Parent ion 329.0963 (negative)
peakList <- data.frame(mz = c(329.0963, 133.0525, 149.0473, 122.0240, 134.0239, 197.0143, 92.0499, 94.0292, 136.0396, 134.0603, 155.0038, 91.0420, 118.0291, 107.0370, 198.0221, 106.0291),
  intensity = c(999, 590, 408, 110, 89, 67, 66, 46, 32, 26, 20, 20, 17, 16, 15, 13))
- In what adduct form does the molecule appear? [M-H]-
- Molecular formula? C17H18N2O3S
- SMILES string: CC(=O)Nc1ccc(S(=O)(=O)N2CCc3ccccc3C2)cc1
- Instrument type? Orbitrap ID-X
- Which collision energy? stepped or merged NCE 20/45/60
